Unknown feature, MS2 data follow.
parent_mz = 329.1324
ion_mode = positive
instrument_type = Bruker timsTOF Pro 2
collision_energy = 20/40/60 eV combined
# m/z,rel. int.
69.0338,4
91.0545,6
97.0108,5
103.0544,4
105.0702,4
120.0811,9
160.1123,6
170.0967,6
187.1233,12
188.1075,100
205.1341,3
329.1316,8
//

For [M+H]+ the neutral molecule weighs 329.1324 - 1.0073 = 328.1251.
With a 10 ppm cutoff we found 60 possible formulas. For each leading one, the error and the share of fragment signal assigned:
C15H21FN2O3S -1.7 ppm, 100%
C18H20N2O2S +1.8 ppm, 100%
C8H18F2N8O2S +3.0 ppm, 98%
C11H17FN8OS +6.5 ppm, 100%
Equal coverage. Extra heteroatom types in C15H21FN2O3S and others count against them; C18H20N2O2S stands (+1.8 ppm, RDBE 10).
Peak-by-peak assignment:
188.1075 C12H14NO+, loss of C6H7NOS
187.1233 C12H15N2+, loss of C6H6O2S
170.0967 C12H12N+, loss of C6H9NO2S
160.1123 C11H14N+, loss of C7H7NO2S
120.0811 C8H10N+, loss of C10H11NO2S
105.0702 C8H9+, loss of C10H12N2O2S
97.0108 C5H5S+, loss of C13H16N2O2
91.0545 C7H7+, loss of C11H14N2O2S; benzyl/tropylium
69.0338 C4H5O+, loss of C14H16N2OS
Structural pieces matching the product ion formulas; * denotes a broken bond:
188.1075 *C(CN1CCCC1=O)c1ccccc1
120.0811 *CC(N*)c1ccccc1
105.0702 *CC(*)c1ccccc1
97.0108 *Cc1cccs1
With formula C18H20N2O2S, the structure that explains the spectrum is O=C(Cc1cccs1)NC(CN1CCCC1=O)c1ccccc1.
